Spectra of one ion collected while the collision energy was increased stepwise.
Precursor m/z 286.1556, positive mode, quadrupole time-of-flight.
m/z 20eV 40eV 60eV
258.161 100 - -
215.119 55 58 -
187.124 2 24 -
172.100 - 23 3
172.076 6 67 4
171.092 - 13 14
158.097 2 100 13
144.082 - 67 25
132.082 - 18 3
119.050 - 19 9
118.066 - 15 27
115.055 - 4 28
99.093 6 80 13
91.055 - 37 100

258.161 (C15H20N3O+) is most intense at low collision energy but is overtaken by 91.055 (C7H7+) at high collision energy.
Q: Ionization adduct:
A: [M+H]+
Q: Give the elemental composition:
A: C16H19N3O2
Q: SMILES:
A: Cc1ccc(-c2cc(CN3CCNC(=O)C3C)on2)cc1
